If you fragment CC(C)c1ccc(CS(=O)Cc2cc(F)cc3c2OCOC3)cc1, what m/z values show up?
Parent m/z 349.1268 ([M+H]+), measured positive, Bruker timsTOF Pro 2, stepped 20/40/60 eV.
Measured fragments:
91.0550 65
105.0707 342
109.0458 105 C7H6F+
117.0717 59
118.0786 38
133.1019 999
137.0422 70 C8H9S+
167.0500 36 C9H8FO2+
